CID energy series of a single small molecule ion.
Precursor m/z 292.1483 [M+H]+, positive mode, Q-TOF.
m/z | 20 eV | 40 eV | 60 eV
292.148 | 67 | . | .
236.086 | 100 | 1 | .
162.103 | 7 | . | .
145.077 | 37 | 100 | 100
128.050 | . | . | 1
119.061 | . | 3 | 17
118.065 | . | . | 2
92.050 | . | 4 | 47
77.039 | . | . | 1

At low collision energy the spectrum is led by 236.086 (C11H14N3OS+); at high energy, 145.077 (C9H9N2+) takes over.
Q: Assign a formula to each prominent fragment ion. 236.086 C11H14N3OS+, 145.077 C9H9N2+, 119.061 C7H7N2+
Candidate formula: C15H21N3OS
Best-matching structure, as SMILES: CC(NC(=O)CSC(C)(C)C)c1nc2ccccc2[nH]1
Name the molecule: N-[(1S)-1-(1H-1,3-benzodiazol-2-yl)ethyl]-2-(tert-butylsulfanyl)acetamide
